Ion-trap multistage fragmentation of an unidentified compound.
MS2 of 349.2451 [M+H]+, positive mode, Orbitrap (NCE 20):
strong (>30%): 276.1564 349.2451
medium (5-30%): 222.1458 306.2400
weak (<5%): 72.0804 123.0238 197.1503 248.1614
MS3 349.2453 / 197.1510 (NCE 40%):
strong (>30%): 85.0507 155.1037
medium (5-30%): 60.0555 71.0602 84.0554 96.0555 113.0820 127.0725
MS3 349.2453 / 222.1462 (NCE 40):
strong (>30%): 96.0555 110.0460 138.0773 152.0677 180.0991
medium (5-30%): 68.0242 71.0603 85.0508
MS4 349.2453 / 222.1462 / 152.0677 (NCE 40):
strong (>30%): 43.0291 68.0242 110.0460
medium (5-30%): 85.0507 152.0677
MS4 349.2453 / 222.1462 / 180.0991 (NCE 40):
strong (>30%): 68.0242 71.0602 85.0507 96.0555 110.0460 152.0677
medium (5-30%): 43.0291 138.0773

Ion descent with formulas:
C16H29N8O+, minus C8H12N2O gives C8H17N6+
C16H29N8O+, minus C7H13NO gives C9H16N7+, minus C3H6 gives C6H10N7+
{"formula": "C16H28N8O", "smiles": "CCNc1nc(NC(C)C)nc(N(C#N)C(C)C(=O)N(CC)CC)n1"}
